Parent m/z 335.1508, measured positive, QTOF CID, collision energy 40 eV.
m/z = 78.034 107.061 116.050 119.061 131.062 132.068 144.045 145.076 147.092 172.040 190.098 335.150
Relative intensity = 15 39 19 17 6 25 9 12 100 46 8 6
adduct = [M+H]+
neutral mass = 334.1430
precursor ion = C19H19N4O2+
fragments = 172.040 C10H6NO2+; 147.092 C9H11N2+; 107.061 C6H7N2+
formula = C19H18N4O2
rdbe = 13
groups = amide, aniline nitrogen, benzene ring, pyridine, pyrrolidine
smiles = O=C(NC1CCN(c2ccccn2)C1)c1coc(-c2ccccc2)n1
